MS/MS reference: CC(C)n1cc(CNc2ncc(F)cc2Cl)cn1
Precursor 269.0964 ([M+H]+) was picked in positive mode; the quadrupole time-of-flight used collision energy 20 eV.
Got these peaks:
<pre>
* 69.046 = 4% = C3H5N2+
* 81.046 = 12% = C4H5N2+
* 111.092 = 16% = C6H11N2+
* 123.092 = 7% = C7H11N2+
* 147.013 = 14% = C5H5ClFN2+
* 159.013 = 67% = C6H5ClFN2+
* 227.050 = 100% = C9H9ClFN4+
* 269.097 = 78% = C12H15ClFN4+
</pre>
CCS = 162.6
